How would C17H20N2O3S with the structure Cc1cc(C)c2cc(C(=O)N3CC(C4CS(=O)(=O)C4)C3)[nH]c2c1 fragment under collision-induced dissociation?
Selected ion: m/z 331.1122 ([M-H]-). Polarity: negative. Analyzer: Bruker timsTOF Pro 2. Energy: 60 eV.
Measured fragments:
63.963 23
143.074 330
144.082 1000
169.077 59
172.077 42
199.087 82
